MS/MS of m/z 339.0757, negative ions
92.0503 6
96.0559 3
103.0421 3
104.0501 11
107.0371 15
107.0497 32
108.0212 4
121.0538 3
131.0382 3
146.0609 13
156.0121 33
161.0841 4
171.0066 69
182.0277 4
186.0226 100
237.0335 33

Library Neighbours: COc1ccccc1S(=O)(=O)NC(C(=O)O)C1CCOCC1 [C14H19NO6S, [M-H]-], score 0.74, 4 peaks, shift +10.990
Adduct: [M-H]-
Candidate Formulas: C13H16N4O5S (-3.4 ppm), C10H17ClF4N2O4 (+4.9 ppm), C22H10F2N2 (+5.2 ppm), C14H18ClN4O2P (-7.7 ppm), C12H21ClN2O5S (-8.8 ppm); 96 CHNOPSFCl formulas within 10 ppm
Formula: C13H16N4O5S
Precursor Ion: C13H15N4O5S-
Fragments: 186.0226 C7H8NO3S-; 182.0277 C8H8NO2S-; 156.0121 C6H6NO2S-; 107.0497 C7H7O-; 107.0371 C4H3N4-
Rdbe: 8
Smiles: CCn1cc(CNS(=O)(=O)c2ccc(OC)c(C(=O)O)c2)nn1
Name: 5-{[(1-ethyl-1H-1,2,3-triazol-4-yl)methyl]sulfamoyl}-2-methoxybenzoic acid
Instrument: Bruker timsTOF Pro 2
Collision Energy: 40 eV
Ccs: 169.3
